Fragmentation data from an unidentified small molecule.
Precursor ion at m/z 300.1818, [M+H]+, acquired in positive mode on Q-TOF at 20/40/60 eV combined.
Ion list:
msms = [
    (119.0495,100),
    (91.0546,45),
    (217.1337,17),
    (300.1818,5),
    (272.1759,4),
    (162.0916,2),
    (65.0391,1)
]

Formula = C16H21N5O
Rdbe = 9
Groups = amide, tertiary amine, benzene ring, piperazine
Smiles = Cc1ccc(C(=O)N2CCN(Cc3cnnn3C)CC2)cc1
